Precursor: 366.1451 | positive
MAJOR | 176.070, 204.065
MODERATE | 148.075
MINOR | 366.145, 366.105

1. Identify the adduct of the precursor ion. [M+H]+
2. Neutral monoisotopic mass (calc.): 365.1376
3. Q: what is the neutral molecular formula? C20H19N3O4
4. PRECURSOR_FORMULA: C20H20N3O4+
5. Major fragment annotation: 176.070 C10H10NO2+; 148.075 C9H10NO+
6. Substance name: 4-{[3-(2-ETHOXYPHENYL)-1,2,4-OXADIAZOL-5-YL]METHYL}-2-METHYL-3,4-DIHYDRO-2H-1,4-BENZOXAZIN-3-ONE
7. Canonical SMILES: CCOc1ccccc1-c1noc(CN2C(=O)C(C)Oc3ccccc32)n1
8. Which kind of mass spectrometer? Orbitrap ID-X
9. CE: NCE 15%
